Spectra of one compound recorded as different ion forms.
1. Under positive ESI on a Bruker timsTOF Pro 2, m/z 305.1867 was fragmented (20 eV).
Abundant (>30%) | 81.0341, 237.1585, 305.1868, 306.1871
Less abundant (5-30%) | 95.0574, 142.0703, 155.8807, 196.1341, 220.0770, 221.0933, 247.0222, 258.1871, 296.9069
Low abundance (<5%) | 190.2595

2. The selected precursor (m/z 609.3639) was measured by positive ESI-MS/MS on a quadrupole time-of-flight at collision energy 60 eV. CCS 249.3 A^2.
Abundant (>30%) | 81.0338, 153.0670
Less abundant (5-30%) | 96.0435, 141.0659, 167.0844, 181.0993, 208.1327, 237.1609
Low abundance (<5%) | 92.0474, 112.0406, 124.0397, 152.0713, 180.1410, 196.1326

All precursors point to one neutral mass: 304.1794 from 305.1867 as [M+H]+, 304.1783 from 609.3639 as [2M+H]+.
Empirical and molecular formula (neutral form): C17H24N2O3. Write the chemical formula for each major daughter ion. from the [2M+H]+ precursor, 237.1609 C13H21N2O2+; 180.1410 C11H18NO+; 153.0670 C7H9N2O2+; 112.0406 C5H6NO2+; 81.0338 C5H5O+. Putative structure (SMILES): CC1(C)CN(C(=O)C2CC(=O)N(Cc3ccco3)C2)C1(C)C.
